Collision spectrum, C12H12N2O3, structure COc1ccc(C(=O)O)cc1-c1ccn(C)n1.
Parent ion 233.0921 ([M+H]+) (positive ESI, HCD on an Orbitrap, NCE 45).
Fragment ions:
>30%: m/z 218.0687 [C11H10N2O3+],174.0788 [C10H10N2O+]
5-30%: m/z 201.0659 [C11H9N2O2+],146.0838 [C9H10N2+],175.0391,177.0421,233.0922 [C12H13N2O3+],189.1023 [C11H13N2O+]
<5%: m/z 131.0491,215.0816 [C12H11N2O2+],145.0762 [C9H9N2+],217.0611 [C11H9N2O3+],173.0710 [C10H9N2O+],42.0338,190.0498,145.0646,172.0632 [C10H8N2O+],133.0522,200.0579 [C11H8N2O2+],190.0734 [C10H10N2O2+]
